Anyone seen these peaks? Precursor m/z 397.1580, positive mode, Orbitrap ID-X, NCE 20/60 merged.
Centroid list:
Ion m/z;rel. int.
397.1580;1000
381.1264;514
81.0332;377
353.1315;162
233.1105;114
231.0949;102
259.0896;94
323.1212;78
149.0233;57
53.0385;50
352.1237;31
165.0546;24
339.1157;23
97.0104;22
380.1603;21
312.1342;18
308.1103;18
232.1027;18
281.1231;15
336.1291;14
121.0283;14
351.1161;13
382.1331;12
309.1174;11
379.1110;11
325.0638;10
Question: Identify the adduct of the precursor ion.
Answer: [M+H]+
Question: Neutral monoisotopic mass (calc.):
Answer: 396.1508
Question: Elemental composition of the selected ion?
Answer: C22H25N2O3S+
Question: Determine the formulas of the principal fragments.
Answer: 381.1264 C21H21N2O3S+; 353.1315 C20H21N2O2S+; 233.1105 C13H17N2S+
Question: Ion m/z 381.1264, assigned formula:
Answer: C21H21N2O3S+
Question: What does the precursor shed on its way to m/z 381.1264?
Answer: CH4
Question: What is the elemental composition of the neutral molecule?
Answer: C22H24N2O3S
Question: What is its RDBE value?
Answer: 12
Question: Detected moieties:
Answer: ketone; methoxy; benzene ring; pyridine; thiophene
Question: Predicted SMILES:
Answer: CCC1CCc2nc3sc(C(=O)c4cc(OC)ccc4OC)c(N)c3cc2C1
Question: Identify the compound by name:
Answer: (3-amino-6-ethyl-5,6,7,8-tetrahydrothieno[2,3-b]quinolin-2-yl)(2,5-dimethoxyphenyl)methanone
